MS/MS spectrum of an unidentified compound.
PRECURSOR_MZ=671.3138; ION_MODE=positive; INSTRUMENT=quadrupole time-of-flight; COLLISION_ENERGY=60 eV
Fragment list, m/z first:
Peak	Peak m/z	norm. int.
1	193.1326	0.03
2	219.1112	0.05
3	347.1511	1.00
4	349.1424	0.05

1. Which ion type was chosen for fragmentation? [2M+Na]+
2. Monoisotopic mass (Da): 324.1620
3. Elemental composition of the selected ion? C30H48N8NaO4S2+
4. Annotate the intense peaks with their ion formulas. 347.1511 C15H24N4NaO2S+
5. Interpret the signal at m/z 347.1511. C15H24N4NaO2S+
6. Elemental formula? C15H24N4O2S
7. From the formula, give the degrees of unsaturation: 6
8. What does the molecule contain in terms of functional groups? amide; urea; thiazole
9. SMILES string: Cc1ncsc1CNC(=O)NCCNC(=O)CC1CCCC1
